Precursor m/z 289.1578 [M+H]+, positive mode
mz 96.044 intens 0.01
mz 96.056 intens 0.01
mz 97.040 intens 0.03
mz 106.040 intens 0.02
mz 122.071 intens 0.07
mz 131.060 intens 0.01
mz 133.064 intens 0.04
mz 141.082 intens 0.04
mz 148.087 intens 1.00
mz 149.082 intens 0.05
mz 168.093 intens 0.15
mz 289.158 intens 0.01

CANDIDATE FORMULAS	C16H20F4 (+1.4 ppm), C14H17FN6 (+2.3 ppm), C21H20O (-3.1 ppm); 9 CHNOPSFCl formulas within 5 ppm
FORMULA	C14H17FN6
RDBE	9
SMILES	CCc1ncnc(N2CCN(c3ncccn3)CC2)c1F
INSTRUMENT	Orbitrap ID-X
COLLISION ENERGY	45% (normalized)
